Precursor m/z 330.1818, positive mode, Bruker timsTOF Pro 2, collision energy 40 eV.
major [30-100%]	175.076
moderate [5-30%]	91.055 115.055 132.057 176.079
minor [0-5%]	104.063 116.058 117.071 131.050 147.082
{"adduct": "[M+H]+", "formula": "C18H23N3O3", "groups": "amide, methoxy, urea, benzene ring, piperidine", "smiles": "COc1ccc(C(=O)N2CCC3C(C2)NC(=O)N3C)cc1C1CC1"}
